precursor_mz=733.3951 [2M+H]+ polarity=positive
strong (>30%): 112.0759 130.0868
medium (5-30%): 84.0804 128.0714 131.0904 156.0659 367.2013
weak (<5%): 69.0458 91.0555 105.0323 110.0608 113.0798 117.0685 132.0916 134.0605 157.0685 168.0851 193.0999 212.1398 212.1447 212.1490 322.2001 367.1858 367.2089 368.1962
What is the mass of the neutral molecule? 366.1943. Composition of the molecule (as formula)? C22H26N2O3. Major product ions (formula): 367.2013 C22H27N2O3+; 212.1447 C15H18N+; 193.0999 C15H13+; 156.0659 C7H10NO3+; 130.0868 C6H12NO2+; 128.0714 C6H10NO2+; 112.0759 C6H10NO+; 84.0804 C5H10N+. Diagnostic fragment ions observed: 84.0804 = tetrahydropyridinium (piperidine type). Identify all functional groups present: carboxylic acid, urea, benzene ring, piperidine. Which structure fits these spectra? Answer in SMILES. O=C(O)C1CCN(C(=O)NCCC(c2ccccc2)c2ccccc2)CC1. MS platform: Bruker timsTOF Pro 2. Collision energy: 60 eV. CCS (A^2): 276.3.
